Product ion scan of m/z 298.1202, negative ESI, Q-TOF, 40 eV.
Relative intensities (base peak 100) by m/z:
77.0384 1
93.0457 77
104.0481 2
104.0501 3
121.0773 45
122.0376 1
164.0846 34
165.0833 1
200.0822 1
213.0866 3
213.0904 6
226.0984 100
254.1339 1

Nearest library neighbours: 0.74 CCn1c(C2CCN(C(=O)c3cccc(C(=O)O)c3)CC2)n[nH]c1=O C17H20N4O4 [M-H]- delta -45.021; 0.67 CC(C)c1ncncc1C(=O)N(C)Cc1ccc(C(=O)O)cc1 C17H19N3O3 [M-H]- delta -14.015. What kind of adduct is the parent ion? [M-H]-. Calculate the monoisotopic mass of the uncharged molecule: 299.1270. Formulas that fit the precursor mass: C16H17N3O3 (+1.6 ppm), C8H21N5O5S (+3.8 ppm), C11H18ClN7O (+4.5 ppm), C14H14FN7 (-6.7 ppm), C16H17F4N (-7.5 ppm); 32 CHNOPSFCl formulas within 10 ppm. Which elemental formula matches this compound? C16H17N3O3. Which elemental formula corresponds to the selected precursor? C16H16N3O3-. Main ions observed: 226.0984 C13H12N3O-; 164.0846 C8H10N3O-; 121.0773 C7H9N2-; 104.0501 C7H6N-; 93.0457 C5H5N2-. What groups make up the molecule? carboxylic acid, amide, benzene ring, imidazole. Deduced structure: O=C(O)c1cccc(CNC(=O)c2cnc3n2CCCC3)c1.
